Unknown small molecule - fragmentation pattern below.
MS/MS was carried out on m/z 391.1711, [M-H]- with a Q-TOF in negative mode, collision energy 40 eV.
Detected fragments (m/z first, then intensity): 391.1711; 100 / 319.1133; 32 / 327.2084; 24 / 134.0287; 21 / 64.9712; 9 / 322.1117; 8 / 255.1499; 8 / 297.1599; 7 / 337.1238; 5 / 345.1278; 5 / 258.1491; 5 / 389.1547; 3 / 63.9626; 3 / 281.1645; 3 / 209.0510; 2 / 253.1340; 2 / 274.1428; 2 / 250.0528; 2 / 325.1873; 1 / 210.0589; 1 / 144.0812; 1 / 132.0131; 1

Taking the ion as [M-H]-, the neutral mass is 391.1711 + 1.0073 = 392.1784 Da.
How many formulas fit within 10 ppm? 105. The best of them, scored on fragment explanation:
C13H28N8O2S2 +1.8 ppm, 89%
C11H30FN6O4PS +3.3 ppm, 96%
C20H28N2O4S +3.6 ppm, 97%
Formula C20H28N2O4S matches the most product ion signal (+3.6 ppm, 8 rings plus double bonds).
Diagnostic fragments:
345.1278 C18H21N2O3S-, loss of ethanol (C2H6O)
337.1238 C16H21N2O4S-, loss of C4H6
322.1117 C16H20NO4S-, loss of C4H7N
319.1133 C16H19N2O3S-, loss of C4H8O
258.1491 C16H20NO2-, loss of C4H7NO2S
134.0287 C4H8NO2S-, loss of C16H19NO2
64.9712 HO2S-, loss of C20H26N2O2
Annotation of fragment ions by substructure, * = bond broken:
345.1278 *C1CC2(CCN(C(=O)c3cccc(S(=O)(=O)NCC4CC4)c3)C2)C1
337.1238 *NS(=O)(=O)c1cccc(C(=O)N2CCC3(CC(OCC)C3)C2)c1
322.1117 *S(=O)(=O)c1cccc(C(=O)N2CCC3(CC(OCC)C3)C2)c1
258.1491 *c1cccc(C(=O)N2CCC3(CC(OCC)C3)C2)c1
Annotation: CCOC1CC2(CCN(C(=O)c3cccc(S(=O)(=O)NCC4CC4)c3)C2)C1, C20H28N2O4S
